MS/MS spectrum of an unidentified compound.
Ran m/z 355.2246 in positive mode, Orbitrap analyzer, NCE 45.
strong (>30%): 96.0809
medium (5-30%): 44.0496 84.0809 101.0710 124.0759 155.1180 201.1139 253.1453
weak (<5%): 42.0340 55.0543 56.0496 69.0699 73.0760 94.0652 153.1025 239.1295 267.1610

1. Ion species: [M+H]+
2. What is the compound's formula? C19H26N6O
3. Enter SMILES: CCc1cc(NC2CCN(CC(=O)NC)CC2)nc(-c2ccncc2)n1
